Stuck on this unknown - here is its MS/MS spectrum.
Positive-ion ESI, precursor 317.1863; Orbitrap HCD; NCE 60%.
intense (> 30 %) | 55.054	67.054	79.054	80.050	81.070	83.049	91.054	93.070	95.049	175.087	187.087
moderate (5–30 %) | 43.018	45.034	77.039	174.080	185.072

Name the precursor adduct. [M+H]+. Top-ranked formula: C18H24N2O3. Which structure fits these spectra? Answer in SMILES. COCC(Nc1ccc2nc(C3CC3)oc2c1)C1CCOCC1. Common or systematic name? 2-cyclopropyl-N-[2-methoxy-1-(oxan-4-yl)ethyl]-1,3-benzoxazol-6-amine.
